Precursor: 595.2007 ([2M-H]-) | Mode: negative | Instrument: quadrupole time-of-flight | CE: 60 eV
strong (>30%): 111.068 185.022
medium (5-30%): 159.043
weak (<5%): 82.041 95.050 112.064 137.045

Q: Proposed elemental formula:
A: C13H13F3N4O
Q: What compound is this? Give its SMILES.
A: Cc1nc(CNC(=O)Cc2cccc(C(F)(F)F)c2)n[nH]1
